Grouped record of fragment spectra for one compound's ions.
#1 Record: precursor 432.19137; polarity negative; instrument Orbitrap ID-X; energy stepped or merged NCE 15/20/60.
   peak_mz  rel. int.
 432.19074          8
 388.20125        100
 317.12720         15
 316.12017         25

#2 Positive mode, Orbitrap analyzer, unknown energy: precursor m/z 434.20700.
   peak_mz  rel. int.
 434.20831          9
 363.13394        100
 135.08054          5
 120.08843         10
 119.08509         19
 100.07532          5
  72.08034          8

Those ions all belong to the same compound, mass 433.1986 from 432.19137 as [M-H]-; 433.1997 from 434.20700 as [M+H]+.
Chemical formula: C25H27N3O4
Fragment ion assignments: from the [M-H]- precursor, 388.20125 C24H26N3O2-, 317.12720 C20H17N2O2-, 316.12017 C20H16N2O2-
Compound: Belotecan
Inferred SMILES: c1ccc2c(CCNC(C)C)c3c(nc2c1)-c1cc2c(c(=O)n1C3)COC(=O)C2(O)CC
